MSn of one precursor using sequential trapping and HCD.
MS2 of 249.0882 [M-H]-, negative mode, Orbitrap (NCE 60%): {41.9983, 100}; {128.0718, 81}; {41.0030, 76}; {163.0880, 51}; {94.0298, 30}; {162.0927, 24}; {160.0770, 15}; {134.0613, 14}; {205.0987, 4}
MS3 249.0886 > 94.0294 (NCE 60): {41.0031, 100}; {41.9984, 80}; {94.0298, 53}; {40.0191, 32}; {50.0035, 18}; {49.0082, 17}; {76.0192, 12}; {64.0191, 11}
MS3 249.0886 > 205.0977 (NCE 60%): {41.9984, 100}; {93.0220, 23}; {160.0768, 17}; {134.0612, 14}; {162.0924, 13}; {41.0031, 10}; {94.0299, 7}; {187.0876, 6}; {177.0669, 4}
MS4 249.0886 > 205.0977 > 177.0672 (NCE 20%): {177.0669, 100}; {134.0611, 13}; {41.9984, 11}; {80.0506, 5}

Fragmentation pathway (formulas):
C12H13N2O4- -(C7H9NO3)-> C5H4NO-
C12H13N2O4- -(CO2)-> C11H13N2O2- -(C2H4)-> C9H9N2O2-
Q: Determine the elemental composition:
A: C12H14N2O4
Q: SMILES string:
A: O=C(O)C1CCCCN1C(=O)c1ccc(=O)[nH]c1
